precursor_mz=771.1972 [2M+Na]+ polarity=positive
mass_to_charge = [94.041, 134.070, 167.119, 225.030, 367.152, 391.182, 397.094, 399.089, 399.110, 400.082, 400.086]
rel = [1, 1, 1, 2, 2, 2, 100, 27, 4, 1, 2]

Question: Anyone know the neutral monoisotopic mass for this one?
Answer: 374.1033
Question: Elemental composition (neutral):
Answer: C19H19ClN2O4
Question: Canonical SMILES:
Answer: COc1cc(CNC(=O)C2CCN(c3ccc(Cl)cc3)C2=O)ccc1O
Question: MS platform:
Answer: Bruker timsTOF Pro 2
Question: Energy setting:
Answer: 60 eV
Question: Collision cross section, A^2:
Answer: 264.0
